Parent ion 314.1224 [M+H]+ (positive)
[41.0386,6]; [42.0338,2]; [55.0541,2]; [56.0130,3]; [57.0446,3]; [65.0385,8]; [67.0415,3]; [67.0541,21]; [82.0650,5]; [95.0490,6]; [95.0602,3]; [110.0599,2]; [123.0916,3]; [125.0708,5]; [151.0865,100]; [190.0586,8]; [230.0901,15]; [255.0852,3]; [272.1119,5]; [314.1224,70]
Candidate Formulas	C13H14F3N5O (+0.3 ppm), C15H20FNO3S (+1.1 ppm), C10H15F4N5O2 (-3.4 ppm); 19 CHNOPSFCl formulas within 5 ppm
Formula	C13H14F3N5O
Fragments	230.0901 C10H11F3N3+, 151.0865 C8H11N2O+, 67.0541 C5H7+
Smiles	Cc1nnc(C2CCCN(c3nccc(C(F)(F)F)n3)C2)o1
Instrument	Orbitrap ID-X, MSn scans merged into one pseudo-MS2
Collision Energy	NCE 20/40/45/60 merged
